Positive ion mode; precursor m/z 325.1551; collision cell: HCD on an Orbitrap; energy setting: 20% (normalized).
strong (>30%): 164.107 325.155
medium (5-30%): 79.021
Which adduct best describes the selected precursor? [M+H]+
Which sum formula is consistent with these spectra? C19H20N2O3
Report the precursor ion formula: C19H21N2O3+
Predicted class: Indoles and derivatives / Indolecarboxylic acids and derivatives
Identify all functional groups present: ester; ketone; tertiary amine; benzene ring; indole; piperidine
Putative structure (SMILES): O=C(OC1CC2CC3CC(C1)N2CC3=O)c1c[nH]c2ccccc12
Putative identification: dolasetron
